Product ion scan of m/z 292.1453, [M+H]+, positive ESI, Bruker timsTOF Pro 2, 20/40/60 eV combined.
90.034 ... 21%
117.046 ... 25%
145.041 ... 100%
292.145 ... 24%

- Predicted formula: C18H17N3O
- Annotated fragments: 145.041 C8H5N2O+, 117.046 C7H5N2+
- Propose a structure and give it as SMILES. O=C(c1cccc2cn[nH]c12)N1CC(Cc2ccccc2)C1
